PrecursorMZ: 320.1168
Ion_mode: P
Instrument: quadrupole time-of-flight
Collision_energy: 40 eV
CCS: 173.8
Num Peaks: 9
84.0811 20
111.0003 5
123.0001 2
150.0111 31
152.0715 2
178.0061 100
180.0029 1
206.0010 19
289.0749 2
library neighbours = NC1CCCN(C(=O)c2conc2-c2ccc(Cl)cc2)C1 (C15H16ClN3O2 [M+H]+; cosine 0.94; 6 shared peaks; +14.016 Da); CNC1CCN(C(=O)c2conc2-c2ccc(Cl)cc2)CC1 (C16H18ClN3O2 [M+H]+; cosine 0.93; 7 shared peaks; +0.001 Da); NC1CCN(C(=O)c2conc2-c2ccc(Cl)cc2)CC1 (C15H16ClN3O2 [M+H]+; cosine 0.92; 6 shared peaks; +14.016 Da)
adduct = [M+H]+
candidate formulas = C16H18ClN3O2 (+2.4 ppm), C8H22ClN5O4S (+4.5 ppm), C11H18FN5O3S (-6.0 ppm); 54 CHNOPSFCl formulas within 10 ppm
formula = C16H18ClN3O2
fragments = 206.0010 C10H5ClNO2+, 178.0061 C9H5ClNO+, 150.0111 C8H5ClN+, 111.0003 C6H4Cl+, 84.0811 C5H10N+
smiles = CNC1CCCN(C(=O)c2conc2-c2ccc(Cl)cc2)C1
name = 1-[3-(4-chlorophenyl)-1,2-oxazole-4-carbonyl]-N-methylpiperidin-3-amine
